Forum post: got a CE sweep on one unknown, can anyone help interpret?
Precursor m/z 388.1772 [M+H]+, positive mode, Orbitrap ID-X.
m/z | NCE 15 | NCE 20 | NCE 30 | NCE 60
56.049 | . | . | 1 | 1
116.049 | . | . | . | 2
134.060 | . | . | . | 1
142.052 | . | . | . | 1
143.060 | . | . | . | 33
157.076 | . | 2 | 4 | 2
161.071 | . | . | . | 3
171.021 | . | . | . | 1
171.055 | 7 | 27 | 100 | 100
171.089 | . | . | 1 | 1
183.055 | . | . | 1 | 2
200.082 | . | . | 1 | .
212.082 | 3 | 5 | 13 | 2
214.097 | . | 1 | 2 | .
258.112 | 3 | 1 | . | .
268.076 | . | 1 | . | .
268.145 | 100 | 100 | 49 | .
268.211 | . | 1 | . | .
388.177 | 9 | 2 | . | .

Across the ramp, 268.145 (C16H18N3O+) is the base peak at the low end and 171.055 (C10H7N2O+) at the high end.
FRAGMENTS	268.145 C16H18N3O+; 212.082 C12H10N3O+; 171.055 C10H7N2O+; 143.060 C9H7N2+
FORMULA	C22H21N5O2
SMILES	N#Cc1ccnc(OCC2CCCN(C(=O)c3cccc(-n4cccn4)c3)C2)c1
